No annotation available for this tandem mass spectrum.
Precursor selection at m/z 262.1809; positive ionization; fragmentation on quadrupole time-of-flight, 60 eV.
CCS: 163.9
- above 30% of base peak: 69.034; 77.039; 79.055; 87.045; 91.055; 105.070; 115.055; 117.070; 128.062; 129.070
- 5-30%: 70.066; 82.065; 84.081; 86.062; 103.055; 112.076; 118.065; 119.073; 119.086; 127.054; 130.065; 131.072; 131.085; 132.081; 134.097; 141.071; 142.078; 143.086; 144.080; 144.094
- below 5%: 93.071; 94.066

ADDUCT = [M+H]+
FORMULA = C16H23NO2
SMILES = Cc1ccccc1C1CC(C)N(CCCC(=O)O)C1
